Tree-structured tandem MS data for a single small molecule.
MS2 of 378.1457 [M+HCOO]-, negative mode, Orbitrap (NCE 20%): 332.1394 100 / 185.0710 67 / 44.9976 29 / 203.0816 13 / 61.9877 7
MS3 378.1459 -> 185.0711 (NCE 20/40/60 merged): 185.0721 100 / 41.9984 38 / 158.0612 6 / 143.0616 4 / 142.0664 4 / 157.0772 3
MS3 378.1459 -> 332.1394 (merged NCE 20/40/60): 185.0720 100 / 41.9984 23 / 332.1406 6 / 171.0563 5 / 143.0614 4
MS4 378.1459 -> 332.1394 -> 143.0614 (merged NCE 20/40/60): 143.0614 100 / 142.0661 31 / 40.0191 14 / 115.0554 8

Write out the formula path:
C21H20N3O4- -(C10H11NO3)-> C11H9N2O-
C21H20N3O4- -(CH2O2)-> C20H18N3O2- -(C11H11NO2)-> C9H7N2-
Formula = C20H19N3O2
Smiles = CC(NC(=O)Cn1cnc(-c2ccccc2)cc1=O)c1ccccc1
